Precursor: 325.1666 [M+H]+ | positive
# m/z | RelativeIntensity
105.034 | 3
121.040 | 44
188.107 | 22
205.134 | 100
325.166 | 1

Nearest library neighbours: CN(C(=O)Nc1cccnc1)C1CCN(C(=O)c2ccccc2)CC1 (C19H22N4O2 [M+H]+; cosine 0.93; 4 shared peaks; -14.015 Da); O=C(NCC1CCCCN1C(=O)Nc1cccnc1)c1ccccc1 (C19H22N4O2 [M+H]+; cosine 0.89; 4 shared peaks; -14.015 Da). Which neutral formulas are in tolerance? C11H20N10S (0.0 ppm), C18H20N4O2 (+2.2 ppm), C15H21F5N2 (-9.8 ppm); 34 CHNOPSFCl formulas within 10 ppm. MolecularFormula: C18H20N4O2. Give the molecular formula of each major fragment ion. 205.134 C12H17N2O+, 188.107 C12H14NO+, 121.040 C6H5N2O+. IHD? 11. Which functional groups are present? amide; urea; benzene ring; pyridine; piperidine. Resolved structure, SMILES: O=C(Nc1ccncc1)NC1CCCN(C(=O)c2ccccc2)C1. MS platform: Bruker timsTOF Pro 2. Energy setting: 20 eV. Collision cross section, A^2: 180.9.
